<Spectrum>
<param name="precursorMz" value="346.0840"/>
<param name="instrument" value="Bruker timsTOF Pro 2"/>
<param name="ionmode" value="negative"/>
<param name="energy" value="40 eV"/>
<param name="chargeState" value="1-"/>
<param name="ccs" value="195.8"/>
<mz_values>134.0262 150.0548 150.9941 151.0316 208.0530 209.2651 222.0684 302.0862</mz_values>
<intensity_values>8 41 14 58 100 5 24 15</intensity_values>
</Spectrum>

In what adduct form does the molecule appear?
[M-H]-
Molecular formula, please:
C18H18ClNO4
Annotation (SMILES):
Cc1oc(CN(C)C(=O)C2(c3ccc(Cl)cc3)CC2)cc1C(=O)O
